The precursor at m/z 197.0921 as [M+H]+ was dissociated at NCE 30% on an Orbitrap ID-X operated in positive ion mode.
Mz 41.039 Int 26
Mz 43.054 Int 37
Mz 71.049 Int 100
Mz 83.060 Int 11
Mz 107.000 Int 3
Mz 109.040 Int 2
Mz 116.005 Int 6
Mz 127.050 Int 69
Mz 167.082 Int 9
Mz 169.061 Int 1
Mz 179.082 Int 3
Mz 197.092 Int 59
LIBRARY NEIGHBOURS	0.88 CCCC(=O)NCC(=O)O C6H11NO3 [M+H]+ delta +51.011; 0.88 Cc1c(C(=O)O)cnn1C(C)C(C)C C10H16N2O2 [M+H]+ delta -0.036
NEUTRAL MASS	196.0848
CANDIDATE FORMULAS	C9H12N2O3 (+0.2 ppm), C7H14F2N2S (+1.3 ppm)
FORMULA	C9H12N2O3
SMILES	Cc1nn(C2CCOC2)cc1C(=O)O
